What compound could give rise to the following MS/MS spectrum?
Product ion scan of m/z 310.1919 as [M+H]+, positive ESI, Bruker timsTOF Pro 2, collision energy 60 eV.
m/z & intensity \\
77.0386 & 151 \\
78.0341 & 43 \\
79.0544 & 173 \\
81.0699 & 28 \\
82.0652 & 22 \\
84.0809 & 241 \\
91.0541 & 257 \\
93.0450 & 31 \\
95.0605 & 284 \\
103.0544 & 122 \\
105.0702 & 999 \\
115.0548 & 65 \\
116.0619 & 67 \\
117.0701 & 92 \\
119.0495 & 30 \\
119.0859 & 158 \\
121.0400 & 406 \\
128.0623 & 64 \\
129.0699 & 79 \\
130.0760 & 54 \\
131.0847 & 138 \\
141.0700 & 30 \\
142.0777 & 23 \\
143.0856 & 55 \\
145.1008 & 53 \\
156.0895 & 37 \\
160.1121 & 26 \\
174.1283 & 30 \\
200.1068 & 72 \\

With [M+H]+ as the ion type, we get M = 310.1919 - 1.0073 = 309.1846.
A 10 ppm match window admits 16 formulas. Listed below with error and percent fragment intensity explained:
C19H23N3O +1.7 ppm, 98%
C16H24FN3O2 -2.0 ppm, 96%
C12H20FN9 +6.6 ppm, 86%
C16H27N3OS -9.2 ppm, 95%
best_formula=C19H23N3O ppm_error=+1.7 rdbe=10
How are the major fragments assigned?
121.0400 C6H5N2O+, loss of C13H19N
105.0702 C8H9+, loss of C11H15N3O
95.0605 C5H7N2+, loss of C14H17NO
91.0541 C7H7+, loss of C12H17N3O; benzyl/tropylium
84.0809 C5H10N+, loss of C14H14N2O; tetrahydropyridinium (piperidine type)
Substructure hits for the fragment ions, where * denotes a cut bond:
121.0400 *C(=O)Nc1ccncc1
105.0702 *C(*)c1ccc(C)cc1
95.0605 *Nc1ccncc1
91.0541 *c1ccc(C)cc1
Confirmed: Cc1ccc(C2C(C)CCCN2C(=O)Nc2ccncc2)cc1 (C19H23N3O).
